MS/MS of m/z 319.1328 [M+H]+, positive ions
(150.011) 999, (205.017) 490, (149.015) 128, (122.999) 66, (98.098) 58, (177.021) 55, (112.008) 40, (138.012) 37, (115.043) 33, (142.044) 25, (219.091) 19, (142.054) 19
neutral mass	318.1247
formula	C16H19ClN4O
rdbe	9
name	1-[3-(4-chlorophenyl)-1H-pyrazole-5-carbonyl]-2-methylpiperidin-4-amine
smiles	CC1CC(N)CCN1C(=O)c1cc(-c2ccc(Cl)cc2)n[nH]1
instrument	Bruker timsTOF Pro 2
collision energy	60 eV
ccs	180.0
